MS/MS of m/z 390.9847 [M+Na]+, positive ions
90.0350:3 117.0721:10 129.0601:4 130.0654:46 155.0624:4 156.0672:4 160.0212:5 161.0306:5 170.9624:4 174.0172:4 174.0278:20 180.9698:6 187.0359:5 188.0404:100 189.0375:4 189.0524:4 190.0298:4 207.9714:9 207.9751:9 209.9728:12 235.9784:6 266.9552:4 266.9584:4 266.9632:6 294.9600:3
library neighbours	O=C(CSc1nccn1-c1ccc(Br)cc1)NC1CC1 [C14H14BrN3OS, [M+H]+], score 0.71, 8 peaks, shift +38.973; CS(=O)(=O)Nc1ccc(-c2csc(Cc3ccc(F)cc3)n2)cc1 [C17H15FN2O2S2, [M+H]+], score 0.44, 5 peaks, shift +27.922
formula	C13H13BrN4O2S
precursor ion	C13H13BrN4NaO2S+
groups	amide, imide, urea, thioether, benzene ring, imidazole, aryl bromide
smiles	CNC(=O)NC(=O)CSc1nccn1-c1ccc(Br)cc1
name	1-(2-{[1-(4-bromophenyl)-1H-imidazol-2-yl]sulfanyl}acetyl)-3-methylurea
instrument	Bruker timsTOF Pro 2
collision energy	60 eV
ccs	190.4
